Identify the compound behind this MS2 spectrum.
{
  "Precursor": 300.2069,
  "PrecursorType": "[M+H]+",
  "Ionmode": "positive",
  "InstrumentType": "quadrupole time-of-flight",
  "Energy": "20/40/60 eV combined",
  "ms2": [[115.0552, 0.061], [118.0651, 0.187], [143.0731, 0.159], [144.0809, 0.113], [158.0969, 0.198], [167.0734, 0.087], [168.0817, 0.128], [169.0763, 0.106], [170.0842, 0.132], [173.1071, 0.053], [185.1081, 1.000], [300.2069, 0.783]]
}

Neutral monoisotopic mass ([M+H]+): 300.2069 - 1.0073 = 299.1996 Da
11 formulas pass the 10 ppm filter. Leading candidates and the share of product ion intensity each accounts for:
C18H25N3O -0.5 ppm, 100%
C8H23F2N9O +0.9 ppm, 72%
C11H22FN9 +4.7 ppm, 76%
On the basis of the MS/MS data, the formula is C18H25N3O (-0.5 ppm; 8 rings and double bonds).
Fragment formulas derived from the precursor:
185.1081 C12H13N2+, loss of C6H13NO
173.1071 C11H13N2+, loss of C7H13NO
170.0842 C11H10N2+, loss of C7H16NO
169.0763 C11H9N2+, loss of C7H17NO
168.0817 C12H10N+, loss of C6H16N2O
167.0734 C12H9N+, loss of C6H17N2O
Cleaved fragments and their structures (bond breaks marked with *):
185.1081 *Cc1c(C)nn(-c2ccccc2)c1C
173.1071 *c1c(C)nn(-c2ccccc2)c1C
170.0842 *c1c(C)nn(-c2ccccc2)c1C
169.0763 *c1c(C)nn(-c2ccccc2)c1C
Solution: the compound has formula C18H25N3O and SMILES CCOC1CC(NCc2c(C)nn(-c3ccccc3)c2C)C1.
